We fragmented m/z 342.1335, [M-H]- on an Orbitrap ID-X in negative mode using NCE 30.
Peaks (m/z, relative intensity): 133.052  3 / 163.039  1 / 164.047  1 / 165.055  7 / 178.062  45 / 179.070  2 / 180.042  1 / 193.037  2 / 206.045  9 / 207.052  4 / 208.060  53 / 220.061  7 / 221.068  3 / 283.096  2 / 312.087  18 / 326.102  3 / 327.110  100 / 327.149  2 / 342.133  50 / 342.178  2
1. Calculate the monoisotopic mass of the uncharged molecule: 343.1420
2. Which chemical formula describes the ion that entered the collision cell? C19H20NO5-
3. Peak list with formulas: 327.110 C18H17NO5-, 312.087 C17H14NO5-, 208.060 C10H10NO4-, 206.045 C10H8NO4-, 178.062 C10H10O3-
4. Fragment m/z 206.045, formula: C10H8NO4-
5. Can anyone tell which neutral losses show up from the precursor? CH3 (a methyl radical) to 327.110
6. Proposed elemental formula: C19H21NO5
7. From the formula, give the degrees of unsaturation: 10
8. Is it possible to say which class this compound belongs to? Cinnamic acids and derivatives
9. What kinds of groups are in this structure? amide, phenol, methoxy, benzene ring
10. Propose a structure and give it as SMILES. COc1cc(C=CC(=O)NCCc2ccc(O)cc2)cc(OC)c1O
11. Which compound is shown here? N-Trans-Sinapoyltyramine
12. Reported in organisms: Raphanus sativus, Lindera glauca
